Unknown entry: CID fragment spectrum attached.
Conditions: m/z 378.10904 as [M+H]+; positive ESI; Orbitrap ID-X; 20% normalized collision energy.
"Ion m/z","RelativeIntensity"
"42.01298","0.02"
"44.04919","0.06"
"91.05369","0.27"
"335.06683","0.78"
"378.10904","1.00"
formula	C21H19N3S2
smiles	C(#N)c1c(SCc2ccccc2)nc2c(c1-c1cccs1)CN(C)CC2
